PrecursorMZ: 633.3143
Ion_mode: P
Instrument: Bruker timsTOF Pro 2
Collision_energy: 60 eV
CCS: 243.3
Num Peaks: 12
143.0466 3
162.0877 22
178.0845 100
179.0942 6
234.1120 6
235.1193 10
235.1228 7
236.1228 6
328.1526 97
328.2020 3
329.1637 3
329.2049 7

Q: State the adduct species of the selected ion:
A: [2M+Na]+
Q: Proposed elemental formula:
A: C17H23NO4
Q: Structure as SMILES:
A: CCOC(=O)C1CCCN(C(=O)C(C)Oc2ccccc2)C1
